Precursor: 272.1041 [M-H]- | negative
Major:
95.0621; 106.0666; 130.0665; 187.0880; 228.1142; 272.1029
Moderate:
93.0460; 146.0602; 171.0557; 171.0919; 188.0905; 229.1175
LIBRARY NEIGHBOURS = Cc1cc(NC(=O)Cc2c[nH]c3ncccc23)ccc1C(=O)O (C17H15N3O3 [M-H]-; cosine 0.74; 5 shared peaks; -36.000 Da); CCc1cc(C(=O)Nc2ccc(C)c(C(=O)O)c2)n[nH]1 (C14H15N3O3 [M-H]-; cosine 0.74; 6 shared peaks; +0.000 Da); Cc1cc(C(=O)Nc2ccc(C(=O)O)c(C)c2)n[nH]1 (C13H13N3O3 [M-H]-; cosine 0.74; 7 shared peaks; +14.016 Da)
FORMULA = C14H15N3O3
FRAGMENTS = 228.1142 C13H14N3O-, 106.0666 C7H8N-, 95.0621 C5H7N2-
NEUTRAL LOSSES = CO2 (carbon dioxide) to 228.1142
SMILES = Cc1ccc(NC(=O)c2cn(C)nc2C)cc1C(=O)O
INSTRUMENT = Bruker timsTOF Pro 2
COLLISION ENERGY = stepped 20/40/60 eV
CCS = 165.7
